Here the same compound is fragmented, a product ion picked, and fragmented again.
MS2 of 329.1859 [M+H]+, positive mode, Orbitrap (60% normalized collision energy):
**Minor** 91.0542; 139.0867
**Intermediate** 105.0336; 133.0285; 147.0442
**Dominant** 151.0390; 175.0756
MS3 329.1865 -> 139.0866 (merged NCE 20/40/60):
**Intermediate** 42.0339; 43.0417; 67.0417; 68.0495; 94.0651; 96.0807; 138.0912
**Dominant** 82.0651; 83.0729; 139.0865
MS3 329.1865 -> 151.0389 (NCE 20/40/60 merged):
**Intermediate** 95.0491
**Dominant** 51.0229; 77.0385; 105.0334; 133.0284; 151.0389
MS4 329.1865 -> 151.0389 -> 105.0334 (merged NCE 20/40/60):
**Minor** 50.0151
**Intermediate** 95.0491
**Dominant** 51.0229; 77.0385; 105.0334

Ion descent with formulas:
C19H25N2O3+ -(C12H14O2)-> C7H11N2O+
{"formula": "C19H24N2O3", "smiles": "CC1(C)COc2c(C(=O)N3CCC4(CC3)CNC(=O)C4)cccc21", "name": "8-(3,3-dimethyl-2,3-dihydro-1-benzofuran-7-carbonyl)-2,8-diazaspiro[4.5]decan-3-one"}
